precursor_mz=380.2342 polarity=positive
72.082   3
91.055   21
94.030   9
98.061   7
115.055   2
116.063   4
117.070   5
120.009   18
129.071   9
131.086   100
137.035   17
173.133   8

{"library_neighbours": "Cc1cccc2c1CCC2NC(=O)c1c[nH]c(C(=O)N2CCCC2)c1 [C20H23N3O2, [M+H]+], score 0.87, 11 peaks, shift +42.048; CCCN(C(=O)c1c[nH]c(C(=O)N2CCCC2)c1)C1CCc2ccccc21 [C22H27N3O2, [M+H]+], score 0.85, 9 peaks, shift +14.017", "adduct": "[M+H]+", "formula": "C23H29N3O2", "fragments": "173.133 C13H17+, 137.035 C6H5N2O2+, 131.086 C10H11+, 129.071 C10H9+, 120.009 C6H2NO2+, 98.061 C5H8NO+, 94.030 C5H4NO+, 91.055 C7H7+", "smiles": "CC(C)c1ccc2c(c1)C(NC(=O)c1c[nH]c(C(=O)N3CCCC3)c1)CCC2", "instrument": "Bruker timsTOF Pro 2", "collision_energy": "60 eV", "ccs": "204.9"}
